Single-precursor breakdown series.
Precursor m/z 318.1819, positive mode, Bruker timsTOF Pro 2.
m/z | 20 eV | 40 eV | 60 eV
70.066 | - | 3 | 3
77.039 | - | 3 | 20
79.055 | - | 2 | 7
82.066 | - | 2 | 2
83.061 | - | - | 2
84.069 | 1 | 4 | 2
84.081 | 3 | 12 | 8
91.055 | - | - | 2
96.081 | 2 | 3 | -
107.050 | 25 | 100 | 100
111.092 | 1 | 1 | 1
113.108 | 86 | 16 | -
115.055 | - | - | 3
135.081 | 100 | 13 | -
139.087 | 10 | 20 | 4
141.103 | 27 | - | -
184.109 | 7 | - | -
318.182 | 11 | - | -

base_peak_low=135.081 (C9H11O+); base_peak_high=107.050 (C7H7O+)
ADDUCT	[M+H]+
FORMULA	C17H23N3O3
NAME	4-cyclopropyl-N-[1-(4-hydroxyphenyl)propan-2-yl]-3-oxopiperazine-1-carboxamide
SMILES	CC(Cc1ccc(O)cc1)NC(=O)N1CCN(C2CC2)C(=O)C1
